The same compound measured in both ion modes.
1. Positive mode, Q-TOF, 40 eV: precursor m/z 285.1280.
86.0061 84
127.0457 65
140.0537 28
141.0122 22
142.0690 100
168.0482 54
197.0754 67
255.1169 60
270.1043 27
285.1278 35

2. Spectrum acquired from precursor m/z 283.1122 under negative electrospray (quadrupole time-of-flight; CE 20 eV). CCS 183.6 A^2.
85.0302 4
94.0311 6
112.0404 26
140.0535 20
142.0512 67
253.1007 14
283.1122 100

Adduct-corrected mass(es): 284.1207 from 285.1280 as [M+H]+; 284.1195 from 283.1122 as [M-H]-.
Q: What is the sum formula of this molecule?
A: C13H20N2O3S
Q: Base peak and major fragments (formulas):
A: from the [M+H]+ precursor, 255.1169 C12H19N2O2S+, 197.0754 C9H13N2OS+, 142.0690 C7H12NS+, 127.0457 C6H9NS+, 86.0061 C3H4NS+
Q: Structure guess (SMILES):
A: C1OCC1(CO)CNC(=O)c1cnc(C(C)(C)C)s1
Q: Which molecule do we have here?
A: 2-tert-butyl-N-{[3-(hydroxymethyl)oxetan-3-yl]methyl}-1,3-thiazole-5-carboxamide
